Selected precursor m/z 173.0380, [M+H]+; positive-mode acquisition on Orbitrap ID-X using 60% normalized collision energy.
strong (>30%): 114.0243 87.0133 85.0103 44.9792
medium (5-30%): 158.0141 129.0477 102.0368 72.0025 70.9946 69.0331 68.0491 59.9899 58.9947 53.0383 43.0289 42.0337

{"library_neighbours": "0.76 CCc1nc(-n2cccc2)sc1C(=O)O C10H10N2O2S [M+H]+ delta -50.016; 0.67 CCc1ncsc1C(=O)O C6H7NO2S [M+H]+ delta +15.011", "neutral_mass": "172.0306", "candidate_formulas": "C6H8N2O2S (+0.4 ppm), C4H2F2N6 (-1.0 ppm), C5H10ClFO3 (+2.8 ppm), C4H10FO4P (+3.8 ppm)", "formula": "C6H8N2O2S", "precursor_ion": "C6H9N2O2S+", "rdbe": "4", "groups": "carboxylic acid, thiazole", "smiles": "CCc1nc(N)sc1C(=O)O"}
